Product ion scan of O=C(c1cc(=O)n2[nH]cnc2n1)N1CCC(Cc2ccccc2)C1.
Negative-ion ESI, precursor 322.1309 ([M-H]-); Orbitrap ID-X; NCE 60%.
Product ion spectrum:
109.015 100
230.068 39
135.031 27
134.023 22
190.037 18
66.009 9
93.020 9
106.028 9
